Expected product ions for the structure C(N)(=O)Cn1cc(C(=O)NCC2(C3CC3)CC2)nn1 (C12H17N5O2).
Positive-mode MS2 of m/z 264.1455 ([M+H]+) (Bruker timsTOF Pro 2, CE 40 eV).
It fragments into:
**+++ (above 30% of base peak)** 97.0407; 95.0864; 91.0556
**++ (5-30%)** 112.1135; 147.0928; 108.0806; 94.0662; 134.0963; 77.0397; 122.0975; 82.0661; 107.0737
Collision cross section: 162.8
